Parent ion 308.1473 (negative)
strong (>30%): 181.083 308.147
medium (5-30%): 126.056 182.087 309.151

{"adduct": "[M-H]-", "formula": "C17H21F2NO2", "fragments": "181.083 C11H11F2-, 126.056 C6H8NO2-", "smiles": "O=C(NC1CCCC1O)C1(c2cc(F)cc(F)c2)CCCC1", "instrument": "Bruker timsTOF Pro 2", "collision_energy": "20 eV", "ccs": "171.0"}
